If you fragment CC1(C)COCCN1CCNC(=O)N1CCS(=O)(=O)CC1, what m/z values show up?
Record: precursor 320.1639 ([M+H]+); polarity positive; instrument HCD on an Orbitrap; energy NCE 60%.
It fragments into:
42.034 3
44.050 8
55.054 4
70.029 28
70.065 7
71.060 4
87.055 3
98.060 2
113.071 11
136.043 14
161.038 6
162.022 7
205.064 100
